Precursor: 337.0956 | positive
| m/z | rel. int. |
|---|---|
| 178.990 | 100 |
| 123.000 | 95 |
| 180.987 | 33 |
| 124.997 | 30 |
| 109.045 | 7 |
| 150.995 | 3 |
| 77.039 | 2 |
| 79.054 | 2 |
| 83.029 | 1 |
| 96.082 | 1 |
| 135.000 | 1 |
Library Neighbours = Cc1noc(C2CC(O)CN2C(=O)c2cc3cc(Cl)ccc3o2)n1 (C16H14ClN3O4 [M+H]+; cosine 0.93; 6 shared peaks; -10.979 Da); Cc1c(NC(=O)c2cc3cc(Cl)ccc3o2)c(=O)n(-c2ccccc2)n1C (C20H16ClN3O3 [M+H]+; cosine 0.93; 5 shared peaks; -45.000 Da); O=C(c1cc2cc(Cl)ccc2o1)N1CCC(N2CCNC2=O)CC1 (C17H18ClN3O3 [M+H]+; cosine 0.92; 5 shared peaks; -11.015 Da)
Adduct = [M+H]+
Candidate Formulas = C16H17ClN2O4 (+1.9 ppm), C10H9F5N8 (+3.8 ppm), C8H22Cl2N6O2S (-5.6 ppm), C17H20O3S2 (+8.7 ppm); 95 CHNOPSFCl formulas within 10 ppm
Formula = C16H17ClN2O4
Fragments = 178.990 C9H4ClO2+; 123.000 C7H4Cl+
Smiles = N1(C(=O)c2cc3cc(Cl)ccc3o2)CCCC(O)(CC(N)=O)C1
Instrument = Bruker timsTOF Pro 2
Collision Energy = 60 eV
Ccs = 177.2
